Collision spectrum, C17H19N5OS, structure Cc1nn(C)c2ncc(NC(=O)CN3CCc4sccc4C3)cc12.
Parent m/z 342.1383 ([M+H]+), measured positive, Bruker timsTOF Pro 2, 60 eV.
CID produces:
peaks <- data.frame(peak_mz = c(134.0713, 146.0714, 147.0782, 148.0873, 152.0532, 163.0982, 175.0983, 189.0771),
  relInt = c(9, 18, 13, 11, 9, 29, 100, 9),
  ann = c("C7H8N3+", "C8H8N3+", NA, "C8H10N3+", "C8H10NS+", "C8H11N4+", "C9H11N4+", "C9H9N4O+"))
